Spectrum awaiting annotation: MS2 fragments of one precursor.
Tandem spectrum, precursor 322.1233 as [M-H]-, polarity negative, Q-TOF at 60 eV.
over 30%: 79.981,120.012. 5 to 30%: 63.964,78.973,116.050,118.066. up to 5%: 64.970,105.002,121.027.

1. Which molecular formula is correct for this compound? C15H21N3O3S
2. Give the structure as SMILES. CCN1C(=O)CC(CNS(=O)(=O)C2CC2)C1c1cccnc1
